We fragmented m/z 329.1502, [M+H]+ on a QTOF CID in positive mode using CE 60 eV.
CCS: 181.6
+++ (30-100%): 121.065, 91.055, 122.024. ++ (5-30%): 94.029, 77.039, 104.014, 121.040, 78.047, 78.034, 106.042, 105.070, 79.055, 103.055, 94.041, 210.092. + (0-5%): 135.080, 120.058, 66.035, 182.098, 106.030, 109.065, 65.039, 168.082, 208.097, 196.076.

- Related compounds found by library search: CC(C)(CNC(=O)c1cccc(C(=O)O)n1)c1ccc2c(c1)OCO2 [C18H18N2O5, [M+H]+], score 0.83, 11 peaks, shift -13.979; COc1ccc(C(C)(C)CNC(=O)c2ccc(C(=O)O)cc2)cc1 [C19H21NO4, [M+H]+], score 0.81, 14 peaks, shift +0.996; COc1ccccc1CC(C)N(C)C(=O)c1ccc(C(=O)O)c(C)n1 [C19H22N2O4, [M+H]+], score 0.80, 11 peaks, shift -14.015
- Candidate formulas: C11H20N8O2S (-0.2 ppm), C18H20N2O4 (+1.9 ppm), C12H25ClN2O6 (+8.6 ppm); 50 CHNOPSFCl formulas within 10 ppm
- Molecular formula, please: C18H20N2O4
- Index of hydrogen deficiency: 10
- SMILES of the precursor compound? c1cc(OC)cc(C(C)(C)CNC(=O)c2cccc(C(=O)O)n2)c1
